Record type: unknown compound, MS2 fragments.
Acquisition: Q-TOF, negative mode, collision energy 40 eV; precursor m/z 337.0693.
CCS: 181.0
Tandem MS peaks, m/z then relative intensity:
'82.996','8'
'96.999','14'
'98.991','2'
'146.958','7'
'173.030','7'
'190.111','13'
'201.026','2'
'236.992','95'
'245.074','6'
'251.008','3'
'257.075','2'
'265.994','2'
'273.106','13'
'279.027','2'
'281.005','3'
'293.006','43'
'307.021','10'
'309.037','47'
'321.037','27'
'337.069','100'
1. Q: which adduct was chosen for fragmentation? [M-H]-
2. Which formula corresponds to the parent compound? C15H18N2O3S2
3. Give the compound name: N,N-diethyl-4-(thiophene-2-sulfonamido)benzamide
4. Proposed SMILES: CCN(CC)C(=O)c1ccc(NS(=O)(=O)c2cccs2)cc1
